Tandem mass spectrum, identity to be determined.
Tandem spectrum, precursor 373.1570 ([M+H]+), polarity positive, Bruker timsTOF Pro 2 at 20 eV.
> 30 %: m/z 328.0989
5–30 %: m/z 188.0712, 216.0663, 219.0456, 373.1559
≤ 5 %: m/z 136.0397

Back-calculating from [M+H]+, 373.1570 - 1.0073 yields a neutral mass of 372.1497 Da.
Elemental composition C20H21FN2O4 (+3.2 ppm, RDBE 11), picked from 98 formulas within 10 ppm.
Explaining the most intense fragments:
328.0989 C18H15FNO4+, loss of dimethylamine or ethylamine (C2H7N)
219.0456 C12H8FO3+, loss of C8H14N2O
188.0712 C11H10NO2+, loss of C9H12FNO2
Fragment-to-structure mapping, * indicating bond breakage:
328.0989 *C(CNC(=O)c1ccc(COc2ccc(F)cc2)o1)c1ccco1
219.0456 *C(=O)c1ccc(COc2ccc(F)cc2)o1
Compound: CN(C)C(CNC(=O)c1ccc(COc2ccc(F)cc2)o1)c1ccco1; Formula: C20H21FN2O4
